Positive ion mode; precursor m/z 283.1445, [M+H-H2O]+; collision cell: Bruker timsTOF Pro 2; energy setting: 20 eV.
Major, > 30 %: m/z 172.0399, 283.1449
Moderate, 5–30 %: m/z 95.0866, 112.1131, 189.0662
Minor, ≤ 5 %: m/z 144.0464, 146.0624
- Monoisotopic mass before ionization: 300.1474
- Best-matching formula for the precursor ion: C17H19N2O2+
- Main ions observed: 172.0399 C10H6NO2+, 112.1131 C7H14N+
- m/z 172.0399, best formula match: C10H6NO2+
- What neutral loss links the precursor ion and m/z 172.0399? C7H13N
- Neutral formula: C17H20N2O3
- RDBE: 9
- Functional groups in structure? amide, benzene ring, furan
- Molecular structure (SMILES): o1c(C(C)NC(=O)C2(C(=O)NC)CCC2)cc2ccccc12
